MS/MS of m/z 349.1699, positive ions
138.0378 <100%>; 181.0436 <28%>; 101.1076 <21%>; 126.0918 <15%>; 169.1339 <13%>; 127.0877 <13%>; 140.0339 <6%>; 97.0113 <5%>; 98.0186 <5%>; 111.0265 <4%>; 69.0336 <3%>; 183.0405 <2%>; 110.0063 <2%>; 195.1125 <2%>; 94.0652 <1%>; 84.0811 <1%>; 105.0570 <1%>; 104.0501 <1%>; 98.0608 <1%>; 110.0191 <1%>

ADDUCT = [M+H]+
NEUTRAL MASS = 348.1620
FORMULA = C17H24N4O2S
FRAGMENTS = 181.0436 C8H9N2OS+; 138.0378 C7H8NS+; 101.1076 C5H13N2+
SMILES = O=C(NCc1nc(C2CC2)cs1)N1CCCN(C(=O)C2CC2)CC1
INSTRUMENT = Bruker timsTOF Pro 2
COLLISION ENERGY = 40 eV
CCS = 175.7
